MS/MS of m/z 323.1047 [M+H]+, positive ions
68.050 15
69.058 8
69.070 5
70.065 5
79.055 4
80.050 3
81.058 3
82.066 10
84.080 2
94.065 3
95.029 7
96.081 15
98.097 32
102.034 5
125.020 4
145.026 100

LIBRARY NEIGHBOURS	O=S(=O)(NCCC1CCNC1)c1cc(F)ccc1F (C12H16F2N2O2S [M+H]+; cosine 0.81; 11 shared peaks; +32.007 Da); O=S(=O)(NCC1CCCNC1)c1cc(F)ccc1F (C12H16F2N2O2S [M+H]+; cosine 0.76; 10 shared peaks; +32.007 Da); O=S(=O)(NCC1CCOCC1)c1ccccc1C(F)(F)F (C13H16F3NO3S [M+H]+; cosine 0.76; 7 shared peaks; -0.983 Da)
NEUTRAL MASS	322.0963
FORMULA	C13H17F3N2O2S
GROUPS	secondary amine, sulfonamide, benzene ring, pyrrolidine, trifluoromethyl
SMILES	O=S(=O)(NCCC1CCNC1)c1ccccc1C(F)(F)F
INSTRUMENT	Bruker timsTOF Pro 2
COLLISION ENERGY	60 eV
CCS	165.5
